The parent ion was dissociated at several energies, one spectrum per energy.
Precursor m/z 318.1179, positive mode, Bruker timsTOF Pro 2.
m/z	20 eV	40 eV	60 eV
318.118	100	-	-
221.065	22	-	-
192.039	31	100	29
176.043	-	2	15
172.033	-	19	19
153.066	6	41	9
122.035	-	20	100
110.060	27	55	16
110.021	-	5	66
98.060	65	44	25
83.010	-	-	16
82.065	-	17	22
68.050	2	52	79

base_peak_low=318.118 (C12H15F3N5O2+); base_peak_high=122.035 (C5H4N3O+)
Anyone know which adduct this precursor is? [M+H]+
Major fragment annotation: 221.065 C7H8F3N4O+; 192.039 C6H5F3N3O+; 176.043 C6H5F3N3+; 153.066 C7H9N2O2+; 122.035 C5H4N3O+; 110.060 C6H8NO+; 98.060 C5H8NO+; 83.010 C2H2F3+
Which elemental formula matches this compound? C12H14F3N5O2
Structure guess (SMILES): Cc1noc(C)c1CNC(=O)Nc1cnn(CC(F)(F)F)c1
Chemical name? 3-[(3,5-dimethyl-1,2-oxazol-4-yl)methyl]-1-[1-(2,2,2-trifluoroethyl)-1H-pyrazol-4-yl]urea
